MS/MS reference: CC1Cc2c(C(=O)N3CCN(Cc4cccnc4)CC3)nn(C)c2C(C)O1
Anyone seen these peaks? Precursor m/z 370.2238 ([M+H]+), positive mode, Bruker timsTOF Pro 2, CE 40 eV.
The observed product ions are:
193.0977 999
149.0712 323
94.0652 136
277.1660 44
236.1393 32
327.1805 26
92.0492 24
Ion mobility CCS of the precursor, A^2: 191.6
